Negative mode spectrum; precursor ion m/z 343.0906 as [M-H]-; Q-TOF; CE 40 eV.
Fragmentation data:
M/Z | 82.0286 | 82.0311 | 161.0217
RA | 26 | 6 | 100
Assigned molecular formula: C15H15F3N2O4. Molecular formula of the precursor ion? C15H14F3N2O4-. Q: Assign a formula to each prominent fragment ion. 161.0217 C7H4F3O-, 82.0286 C4H4NO-. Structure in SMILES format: Cc1cc(C(=O)NCC(O)COc2ccc(C(F)(F)F)cc2)no1. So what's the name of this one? N-{2-hydroxy-3-[4-(trifluoromethyl)phenoxy]propyl}-5-methyl-1,2-oxazole-3-carboxamide.
